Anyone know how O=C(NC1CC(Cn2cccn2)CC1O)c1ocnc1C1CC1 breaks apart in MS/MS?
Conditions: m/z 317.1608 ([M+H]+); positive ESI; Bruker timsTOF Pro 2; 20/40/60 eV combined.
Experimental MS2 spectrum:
TALL: 79.055 [C6H7+],108.045 [C6H6NO+],299.151 [C16H19N4O2+] | MEDIUM: 69.045 [C3H5N2+],77.039 [C6H5+],80.051 [C5H6N+],81.034 [C5H5O+],136.040 [C7H6NO2+],147.092 [C9H11N2+],153.066 [C7H9N2O2+],208.108 [C10H14N3O2+],231.114 [C13H15N2O2+],249.124 [C13H17N2O3+],317.162 [C16H21N4O3+] | SHORT: 97.065 [C6H9O+],109.029 [C6H5O2+]
Ion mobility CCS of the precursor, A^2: 176.3
